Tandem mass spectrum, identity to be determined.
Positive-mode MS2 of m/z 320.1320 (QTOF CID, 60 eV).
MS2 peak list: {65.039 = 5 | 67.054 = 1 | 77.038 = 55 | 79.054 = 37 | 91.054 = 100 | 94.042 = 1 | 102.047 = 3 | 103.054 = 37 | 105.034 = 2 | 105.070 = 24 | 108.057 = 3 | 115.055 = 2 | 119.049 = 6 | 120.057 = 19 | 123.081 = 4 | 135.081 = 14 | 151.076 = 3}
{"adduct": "[M+H]+", "neutral_mass": "319.1242", "precursor_ion": "C17H22NO3S+", "fragments": "105.070 C8H9+, 103.054 C8H7+, 91.054 C7H7+, 79.054 C6H7+, 77.038 C6H5+", "formula": "C17H21NO3S", "rdbe": "8", "smiles": "COc1cc(C)c(S(=O)(=O)NCCc2ccccc2)cc1C", "name": "4-methoxy-2,5-dimethyl-N-(2-phenylethyl)benzene-1-sulfonamide"}
